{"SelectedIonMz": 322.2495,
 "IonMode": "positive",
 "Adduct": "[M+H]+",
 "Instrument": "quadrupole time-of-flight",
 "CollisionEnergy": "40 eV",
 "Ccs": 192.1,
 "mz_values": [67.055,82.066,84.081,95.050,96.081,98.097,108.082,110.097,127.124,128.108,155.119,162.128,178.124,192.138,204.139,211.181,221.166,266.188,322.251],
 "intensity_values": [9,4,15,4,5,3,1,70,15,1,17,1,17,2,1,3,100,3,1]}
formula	C18H31N3O2
fragments	221.166 C13H21N2O+, 155.119 C8H15N2O+, 110.097 C7H12N+
diagnostic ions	84.081 = tetrahydropyridinium (piperidine type)
smiles	N(C(=O)CN1CCC(CNC(=O)C2CC=CC2)CC1)C(C)(C)C
